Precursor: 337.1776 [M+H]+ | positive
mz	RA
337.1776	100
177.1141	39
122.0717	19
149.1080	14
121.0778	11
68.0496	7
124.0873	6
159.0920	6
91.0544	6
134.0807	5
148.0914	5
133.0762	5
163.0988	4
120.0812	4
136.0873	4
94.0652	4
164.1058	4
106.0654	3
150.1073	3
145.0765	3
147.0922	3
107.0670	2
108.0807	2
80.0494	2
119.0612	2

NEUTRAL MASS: 336.1699
FORMULA: C18H20N6O
SMILES: Cc1cccc(-c2noc(CN3CCn4c(nnc4C4CC4)C3)n2)c1
INSTRUMENT: Bruker timsTOF Pro 2
COLLISION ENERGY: 20/40/60 eV combined
CCS: 174.5
